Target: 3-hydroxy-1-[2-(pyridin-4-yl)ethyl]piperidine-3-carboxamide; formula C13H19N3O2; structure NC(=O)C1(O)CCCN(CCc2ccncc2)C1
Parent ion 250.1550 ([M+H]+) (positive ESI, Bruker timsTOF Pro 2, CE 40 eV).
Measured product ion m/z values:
strong (>30%): 157.098 [C7H13N2O2+] 139.087 [C7H11N2O+] 112.077 [C6H10NO+] 106.066 [C7H8N+]
medium (5-30%): 205.135 [C12H17N2O+] 135.093 [C8H11N2+] 110.061 [C6H8NO+] 100.077 [C5H10NO+] 96.081 [C6H10N+] 84.082 [C5H10N+] 82.066 [C5H8N+]
weak (<5%): 161.109 [C10H13N2+] 122.061 [C7H8NO+] 94.066 [C6H8N+] 78.035 [C5H4N+] 77.040 [C6H5+]
